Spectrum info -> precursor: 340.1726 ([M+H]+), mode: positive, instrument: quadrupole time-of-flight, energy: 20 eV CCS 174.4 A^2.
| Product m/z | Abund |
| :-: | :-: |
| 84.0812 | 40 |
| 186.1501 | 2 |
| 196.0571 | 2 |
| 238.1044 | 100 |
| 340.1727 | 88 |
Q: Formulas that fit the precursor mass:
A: C13H21N7O4 (-0.5 ppm), C21H25NOS (-1.1 ppm), C13H27ClFN5S (-1.9 ppm), C18H23F2NO3 (+2.1 ppm), C11H20F3N7O2 (+6.7 ppm); 34 CHNOPSFCl formulas within 10 ppm
Q: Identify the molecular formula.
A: C18H23F2NO3
Q: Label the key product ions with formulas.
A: 238.1044 C13H14F2NO+; 84.0812 C5H10N+
Q: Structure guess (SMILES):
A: C1COCC1COC1CCN(C(=O)Cc2ccc(F)c(F)c2)CC1
